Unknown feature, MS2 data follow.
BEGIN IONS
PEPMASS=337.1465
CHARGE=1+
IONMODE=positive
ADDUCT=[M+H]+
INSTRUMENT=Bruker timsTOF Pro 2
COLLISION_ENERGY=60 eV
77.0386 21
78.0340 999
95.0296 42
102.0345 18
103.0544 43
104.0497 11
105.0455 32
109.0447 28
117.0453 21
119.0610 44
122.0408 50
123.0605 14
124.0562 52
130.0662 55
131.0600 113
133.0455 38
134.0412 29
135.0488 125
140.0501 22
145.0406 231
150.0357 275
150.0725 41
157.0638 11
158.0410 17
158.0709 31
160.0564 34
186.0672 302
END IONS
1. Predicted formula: C19H17FN4O
2. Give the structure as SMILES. Cc1c(C(=O)N2CCCc3cccc(F)c32)cnn1-c1ccccn1
